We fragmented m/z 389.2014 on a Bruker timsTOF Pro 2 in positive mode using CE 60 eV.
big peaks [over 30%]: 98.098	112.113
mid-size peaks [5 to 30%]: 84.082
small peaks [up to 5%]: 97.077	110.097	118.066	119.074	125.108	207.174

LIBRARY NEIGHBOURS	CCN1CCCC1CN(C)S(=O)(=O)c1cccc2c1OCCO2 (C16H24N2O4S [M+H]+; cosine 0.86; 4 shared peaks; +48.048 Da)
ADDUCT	[M+H]+
NEUTRAL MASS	388.1933
FORMULA	C20H28N4O2S
FRAGMENTS	125.108 C7H13N2+, 112.113 C7H14N+, 98.098 C6H12N+, 84.082 C5H10N+
DIAGNOSTIC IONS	84.082 = tetrahydropyridinium (piperidine type)
RDBE	9
SMILES	Cc1nn(CCN2CCCCC2)c(C)c1S(=O)(=O)N1CCc2ccccc21
